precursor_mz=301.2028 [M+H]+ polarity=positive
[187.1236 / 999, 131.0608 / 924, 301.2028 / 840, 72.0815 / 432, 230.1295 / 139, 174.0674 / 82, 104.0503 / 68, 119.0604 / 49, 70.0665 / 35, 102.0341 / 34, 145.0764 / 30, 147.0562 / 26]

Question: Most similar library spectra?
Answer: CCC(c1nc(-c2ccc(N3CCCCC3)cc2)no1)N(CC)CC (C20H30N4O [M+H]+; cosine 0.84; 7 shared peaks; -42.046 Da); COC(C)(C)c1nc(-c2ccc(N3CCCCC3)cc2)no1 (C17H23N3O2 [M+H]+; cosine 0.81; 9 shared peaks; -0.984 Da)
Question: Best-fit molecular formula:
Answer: C17H24N4O
Question: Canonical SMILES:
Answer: CN(C)C(C)c1nc(-c2ccc(N3CCCCC3)cc2)no1
Question: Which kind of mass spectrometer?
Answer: Bruker timsTOF Pro 2
Question: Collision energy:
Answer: 20/40/60 eV combined
Question: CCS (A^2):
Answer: 184.7
